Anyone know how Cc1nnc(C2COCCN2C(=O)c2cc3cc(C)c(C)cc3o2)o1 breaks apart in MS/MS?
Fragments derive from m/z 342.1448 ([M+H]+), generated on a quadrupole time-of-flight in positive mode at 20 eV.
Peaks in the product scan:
Ion m/z;int;annotation
168.0770;5;C7H10N3O2+
173.0600;100;C11H9O2+
257.0926;5;
258.1131;72;C15H16NO3+
342.1454;14;C18H20N3O4+
